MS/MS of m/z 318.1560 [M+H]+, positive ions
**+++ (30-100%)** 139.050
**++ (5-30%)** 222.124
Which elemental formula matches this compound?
C15H19N5O3
Functional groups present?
amide; methoxy; piperidine; pyrazole; pyrimidine
Top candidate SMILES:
COc1nn(C)cc1C(=O)N1CCCC(Oc2ccncn2)C1
Instrument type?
Orbitrap ID-X
Which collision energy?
NCE 30
